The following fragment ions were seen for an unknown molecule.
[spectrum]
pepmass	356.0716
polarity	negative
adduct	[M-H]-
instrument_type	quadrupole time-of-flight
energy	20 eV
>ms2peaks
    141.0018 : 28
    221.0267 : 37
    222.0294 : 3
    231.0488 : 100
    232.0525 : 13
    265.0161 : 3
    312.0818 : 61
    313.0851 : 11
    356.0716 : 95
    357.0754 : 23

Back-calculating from [M-H]-, 356.0716 + 1.0073 yields a neutral mass of 357.0789 Da.
Elemental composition C17H15N3O4S (+1.5 ppm, RDBE 12), picked from 110 formulas within 10 ppm.
Proposed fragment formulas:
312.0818 C16H14N3O2S-, loss of carbon dioxide (CO2)
141.0018 C6H5O2S-, loss of C11H9N3O2
Fragment-to-structure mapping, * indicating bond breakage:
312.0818 *c1ccc(S(=O)(=O)Nc2cnn(Cc3ccccc3)c2)cc1
141.0018 *c1ccc(S(*)(=O)=O)cc1
Taken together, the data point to O=C(O)c1ccc(S(=O)(=O)Nc2cnn(Cc3ccccc3)c2)cc1 (C17H15N3O4S).
